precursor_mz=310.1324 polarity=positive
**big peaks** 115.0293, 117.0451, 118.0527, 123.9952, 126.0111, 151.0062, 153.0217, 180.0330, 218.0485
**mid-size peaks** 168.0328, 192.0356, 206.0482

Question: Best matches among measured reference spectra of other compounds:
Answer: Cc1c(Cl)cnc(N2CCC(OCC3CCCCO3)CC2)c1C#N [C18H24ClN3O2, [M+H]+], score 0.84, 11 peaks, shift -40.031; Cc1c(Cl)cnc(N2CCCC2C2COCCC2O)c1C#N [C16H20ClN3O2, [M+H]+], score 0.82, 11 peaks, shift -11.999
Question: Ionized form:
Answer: [M+H]+
Question: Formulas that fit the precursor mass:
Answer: C10H17F2N5O4 (+0.9 ppm), C15H20ClN3O2 (+2.3 ppm), C18H16FN3O (-8.5 ppm), C10H18ClF2N7 (-9.4 ppm); 33 CHNOPSFCl formulas within 10 ppm
Question: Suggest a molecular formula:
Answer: C15H20ClN3O2
Question: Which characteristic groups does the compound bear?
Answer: methoxy, nitrile, pyridine, morpholine, aryl chloride
Question: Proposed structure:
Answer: COCC1CN(c2ncc(Cl)c(C)c2C#N)CC(C)(C)O1
Question: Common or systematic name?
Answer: 5-chloro-2-[6-(methoxymethyl)-2,2-dimethylmorpholin-4-yl]-4-methylpyridine-3-carbonitrile
Question: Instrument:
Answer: Bruker timsTOF Pro 2
Question: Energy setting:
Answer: 60 eV
Question: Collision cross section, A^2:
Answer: 169.1
